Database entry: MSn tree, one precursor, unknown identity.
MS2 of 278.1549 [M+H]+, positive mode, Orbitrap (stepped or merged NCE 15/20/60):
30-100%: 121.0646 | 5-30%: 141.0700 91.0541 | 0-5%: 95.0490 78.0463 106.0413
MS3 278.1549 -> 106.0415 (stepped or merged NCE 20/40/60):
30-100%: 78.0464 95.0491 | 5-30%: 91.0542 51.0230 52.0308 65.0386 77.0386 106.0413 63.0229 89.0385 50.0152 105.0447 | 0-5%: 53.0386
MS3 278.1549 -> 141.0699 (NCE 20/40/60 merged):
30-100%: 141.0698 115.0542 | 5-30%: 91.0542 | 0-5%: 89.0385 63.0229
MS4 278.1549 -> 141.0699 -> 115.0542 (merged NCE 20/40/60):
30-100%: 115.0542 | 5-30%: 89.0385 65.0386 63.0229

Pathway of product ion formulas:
C19H20NO+ -(C12H14N)-> C7H6O+
C19H20NO+ -(C8H11NO)-> C11H9+ -(C2H2)-> C9H7+
FORMULA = C19H19NO
CLASS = Naphthalenes
SMILES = c12ccccc1c(CNCc1ccc(OC)cc1)ccc2
